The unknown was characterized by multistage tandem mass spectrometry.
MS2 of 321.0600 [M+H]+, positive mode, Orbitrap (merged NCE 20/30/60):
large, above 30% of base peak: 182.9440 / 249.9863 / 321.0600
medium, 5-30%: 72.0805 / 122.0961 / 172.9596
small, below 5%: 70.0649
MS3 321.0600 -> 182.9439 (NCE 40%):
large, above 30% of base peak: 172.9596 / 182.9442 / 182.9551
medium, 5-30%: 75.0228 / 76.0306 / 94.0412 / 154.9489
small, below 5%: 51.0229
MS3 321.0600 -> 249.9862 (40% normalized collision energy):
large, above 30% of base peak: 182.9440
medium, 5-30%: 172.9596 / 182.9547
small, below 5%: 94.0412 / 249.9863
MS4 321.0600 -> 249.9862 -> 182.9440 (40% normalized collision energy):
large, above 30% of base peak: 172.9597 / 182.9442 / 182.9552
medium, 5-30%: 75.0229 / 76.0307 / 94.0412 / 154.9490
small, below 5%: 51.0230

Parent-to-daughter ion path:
C15H18BrN2O+ -(C8H14N2)-> C7H4BrO+
C15H18BrN2O+ -(C4H9N)-> C11H9BrNO+ -(C4H5N)-> C7H4BrO+
{"formula": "C15H17BrN2O", "smiles": "O=C(NCC#CCN1CCCC1)c1ccc(Br)cc1"}
